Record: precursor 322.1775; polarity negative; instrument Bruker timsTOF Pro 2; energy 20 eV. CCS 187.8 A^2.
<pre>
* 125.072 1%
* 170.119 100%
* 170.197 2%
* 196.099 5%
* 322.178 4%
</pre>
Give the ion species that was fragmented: [M-H]-
Suggest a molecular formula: C16H25N3O4
Main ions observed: 196.099 C10H14NO3-, 170.119 C9H16NO2-
Candidate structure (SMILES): CC(C)c1cc(NC(=O)NC(C)C2CC(C(=O)O)C2(C)C)no1
